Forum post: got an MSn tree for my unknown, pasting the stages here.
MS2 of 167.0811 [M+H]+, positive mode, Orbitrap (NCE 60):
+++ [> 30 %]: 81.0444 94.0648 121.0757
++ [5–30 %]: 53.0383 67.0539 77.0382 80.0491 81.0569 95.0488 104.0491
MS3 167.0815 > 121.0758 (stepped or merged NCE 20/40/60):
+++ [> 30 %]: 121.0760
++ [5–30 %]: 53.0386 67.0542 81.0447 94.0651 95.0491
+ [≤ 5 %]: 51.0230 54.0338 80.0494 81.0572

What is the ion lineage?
C8H11N2O2+ -(CH2O2)-> C7H9N2+
1. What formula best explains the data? C8H10N2O2
2. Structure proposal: O=C(O)C1CCc2cn[nH]c2C1
